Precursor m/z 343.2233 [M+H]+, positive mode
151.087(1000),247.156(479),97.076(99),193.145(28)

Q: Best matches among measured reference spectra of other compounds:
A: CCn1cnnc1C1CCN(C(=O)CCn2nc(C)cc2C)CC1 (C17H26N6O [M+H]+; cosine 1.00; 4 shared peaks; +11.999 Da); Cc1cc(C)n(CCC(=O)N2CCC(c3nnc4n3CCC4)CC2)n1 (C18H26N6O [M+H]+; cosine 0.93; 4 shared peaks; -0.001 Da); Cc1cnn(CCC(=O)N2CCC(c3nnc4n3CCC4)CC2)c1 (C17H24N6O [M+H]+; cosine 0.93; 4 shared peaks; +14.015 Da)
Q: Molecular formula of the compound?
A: C18H26N6O
Q: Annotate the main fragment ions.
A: 247.156 C13H19N4O+, 151.087 C8H11N2O+, 97.076 C5H9N2+
Q: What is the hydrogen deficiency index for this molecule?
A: 9
Q: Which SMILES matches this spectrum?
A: Cc1cc(C)n(CCC(=O)N2CCCC(c3n[nH]c(C4CC4)n3)C2)n1
Q: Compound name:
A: 1-[3-(5-CYCLOPROPYL-4H-1,2,4-TRIAZOL-3-YL)PIPERIDIN-1-YL]-3-(3,5-DIMETHYL-1H-PYRAZOL-1-YL)PROPAN-1-ONE
Q: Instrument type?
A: Orbitrap ID-X
Q: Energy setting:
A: NCE 30%
